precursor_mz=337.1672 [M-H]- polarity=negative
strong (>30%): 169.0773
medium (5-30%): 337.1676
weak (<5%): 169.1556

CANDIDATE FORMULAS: C19H22N4O2 (+0.6 ppm), C12H22N10S (-1.4 ppm), C12H27N4O5P (+7.6 ppm); 37 CHNOPSFCl formulas within 10 ppm
FORMULA: C19H22N4O2
FRAGMENTS: 169.0773 C11H9N2-
SMILES: CCN1CCCC(NC(=O)Nc2ccnc(-c3ccccc3)c2)C1=O
INSTRUMENT: Bruker timsTOF Pro 2
COLLISION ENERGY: 20 eV
CCS: 191.6
